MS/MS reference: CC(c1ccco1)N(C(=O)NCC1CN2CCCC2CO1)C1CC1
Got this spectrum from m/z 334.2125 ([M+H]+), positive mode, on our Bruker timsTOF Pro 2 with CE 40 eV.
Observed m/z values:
**+++ over 30%** 95.0493, 183.1134
**++ 5 to 30%** 114.0917, 138.0918, 140.1072, 157.1338
**+ up to 5%** 67.0544, 84.0807, 96.0810, 98.0967, 122.0967, 128.1074
Collision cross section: 181.2
